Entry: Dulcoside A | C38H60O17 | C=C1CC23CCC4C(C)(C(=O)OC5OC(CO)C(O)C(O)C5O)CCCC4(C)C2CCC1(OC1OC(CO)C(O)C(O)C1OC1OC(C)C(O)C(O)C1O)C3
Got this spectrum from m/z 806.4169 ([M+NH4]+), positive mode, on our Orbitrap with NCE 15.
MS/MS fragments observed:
strong (>30%): 465.2852 319.2268 309.1184 273.0973 129.0542
medium (5-30%): 447.2741 147.0647 85.0279
